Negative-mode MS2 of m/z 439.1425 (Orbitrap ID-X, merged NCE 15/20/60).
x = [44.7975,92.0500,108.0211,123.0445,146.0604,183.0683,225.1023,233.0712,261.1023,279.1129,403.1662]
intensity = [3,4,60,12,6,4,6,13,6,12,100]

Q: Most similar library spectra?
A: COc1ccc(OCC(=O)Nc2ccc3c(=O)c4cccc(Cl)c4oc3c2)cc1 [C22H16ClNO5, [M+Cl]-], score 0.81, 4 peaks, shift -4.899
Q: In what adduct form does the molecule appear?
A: [M+Cl]-
Q: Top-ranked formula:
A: C24H24N2O4
Q: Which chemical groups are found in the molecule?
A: amide, methoxy, benzene ring
Q: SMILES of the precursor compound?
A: COc1ccc(OC(C)C(=O)Nc2ccccc2C(=O)NCc2ccccc2)cc1
